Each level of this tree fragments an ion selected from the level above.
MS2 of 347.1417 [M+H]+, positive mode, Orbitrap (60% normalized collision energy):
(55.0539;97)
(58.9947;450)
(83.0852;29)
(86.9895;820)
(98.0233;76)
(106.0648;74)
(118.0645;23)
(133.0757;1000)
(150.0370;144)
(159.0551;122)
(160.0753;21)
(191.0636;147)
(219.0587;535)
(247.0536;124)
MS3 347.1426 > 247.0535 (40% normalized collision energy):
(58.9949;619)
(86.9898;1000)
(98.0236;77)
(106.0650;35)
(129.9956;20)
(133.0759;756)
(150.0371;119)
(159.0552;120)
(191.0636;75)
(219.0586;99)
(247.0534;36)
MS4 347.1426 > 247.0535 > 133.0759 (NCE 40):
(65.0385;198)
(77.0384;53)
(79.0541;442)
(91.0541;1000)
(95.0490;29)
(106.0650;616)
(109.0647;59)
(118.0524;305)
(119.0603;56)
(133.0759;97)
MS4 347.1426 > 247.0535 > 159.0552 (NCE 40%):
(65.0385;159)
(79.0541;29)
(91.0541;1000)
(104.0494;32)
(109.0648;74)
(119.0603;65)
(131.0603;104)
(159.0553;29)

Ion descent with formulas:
C18H23N2O3S+ -(C6H12O)-> C12H11N2O2S+ -(C4H2O2S)-> C8H9N2+
C18H23N2O3S+ -(C6H12O)-> C12H11N2O2S+ -(C3H4OS)-> C9H7N2O+
- Predicted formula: C18H22N2O3S
- Elucidated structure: Cc1ccc(N=C2SC(CC(=O)O)C(=O)N2C2CCCCC2)cc1
